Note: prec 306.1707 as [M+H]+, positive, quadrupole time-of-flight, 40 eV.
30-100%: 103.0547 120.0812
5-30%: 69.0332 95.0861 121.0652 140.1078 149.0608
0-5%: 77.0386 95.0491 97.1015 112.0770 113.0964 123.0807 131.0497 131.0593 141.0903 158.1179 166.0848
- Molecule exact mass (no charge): 305.1627
- What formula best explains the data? C17H23NO4
- Which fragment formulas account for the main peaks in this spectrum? 149.0608 C9H9O2+, 120.0812 C8H10N+, 103.0547 C8H7+
- Output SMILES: CC(C)C1OCCC1C(=O)NC(C)(C(=O)O)c1ccccc1
